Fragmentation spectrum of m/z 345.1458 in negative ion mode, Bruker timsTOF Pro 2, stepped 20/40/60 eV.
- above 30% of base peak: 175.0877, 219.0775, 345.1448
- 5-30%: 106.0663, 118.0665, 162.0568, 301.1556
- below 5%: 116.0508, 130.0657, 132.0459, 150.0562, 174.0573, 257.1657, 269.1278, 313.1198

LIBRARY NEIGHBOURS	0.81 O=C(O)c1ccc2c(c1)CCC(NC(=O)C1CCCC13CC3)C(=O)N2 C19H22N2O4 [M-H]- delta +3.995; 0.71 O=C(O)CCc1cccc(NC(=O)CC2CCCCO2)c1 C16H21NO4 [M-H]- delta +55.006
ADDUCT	[M-H]-
FORMULA	C18H22N2O5
FRAGMENTS	301.1556 C17H21N2O3-, 219.0775 C11H11N2O3-, 175.0877 C10H11N2O-, 174.0573 C10H8NO2-, 162.0568 C9H8NO2-, 130.0657 C9H8N-, 118.0665 C8H8N-, 106.0663 C7H8N-
SMILES	C1CC(CC(=O)NC2CCc3cc(C(=O)O)ccc3NC2=O)(OC)C1
